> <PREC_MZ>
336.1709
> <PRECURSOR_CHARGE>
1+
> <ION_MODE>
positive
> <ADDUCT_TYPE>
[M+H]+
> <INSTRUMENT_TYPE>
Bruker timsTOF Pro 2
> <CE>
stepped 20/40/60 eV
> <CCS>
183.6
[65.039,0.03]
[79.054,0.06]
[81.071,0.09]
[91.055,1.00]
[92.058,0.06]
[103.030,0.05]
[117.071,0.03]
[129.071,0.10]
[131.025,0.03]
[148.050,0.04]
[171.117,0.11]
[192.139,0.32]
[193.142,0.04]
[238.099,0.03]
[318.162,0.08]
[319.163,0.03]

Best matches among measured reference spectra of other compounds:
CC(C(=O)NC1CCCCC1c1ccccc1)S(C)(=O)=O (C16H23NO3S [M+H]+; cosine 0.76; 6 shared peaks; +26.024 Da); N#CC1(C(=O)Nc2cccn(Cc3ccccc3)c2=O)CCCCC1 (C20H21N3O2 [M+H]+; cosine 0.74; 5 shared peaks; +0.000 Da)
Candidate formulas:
C20H21N3O2 (+0.7 ppm), C18H26NO3P (-4.2 ppm), C15H27FNO4P (-7.6 ppm), C16H27ClFNO3 (-8.1 ppm); 37 CHNOPSFCl formulas within 10 ppm
Best-fit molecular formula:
C20H21N3O2
Molecular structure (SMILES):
N#Cc1ccc(C(=O)N(Cc2ccccc2)CC2(O)CCCC2)nc1
Which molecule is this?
N-benzyl-5-cyano-N-[(1-hydroxycyclopentyl)methyl]pyridine-2-carboxamide
